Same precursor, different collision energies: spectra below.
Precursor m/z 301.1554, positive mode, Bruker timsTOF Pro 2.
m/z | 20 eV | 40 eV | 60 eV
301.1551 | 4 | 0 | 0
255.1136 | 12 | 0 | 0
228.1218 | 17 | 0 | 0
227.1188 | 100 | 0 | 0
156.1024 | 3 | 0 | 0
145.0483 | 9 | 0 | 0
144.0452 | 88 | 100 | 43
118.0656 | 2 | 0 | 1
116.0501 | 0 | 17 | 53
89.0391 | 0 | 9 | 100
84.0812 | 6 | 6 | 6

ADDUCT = [M+H]+
FORMULA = C17H20N2O3
SMILES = CCOC(=O)C1(NC(=O)c2cc3ccccc3[nH]2)CCCC1
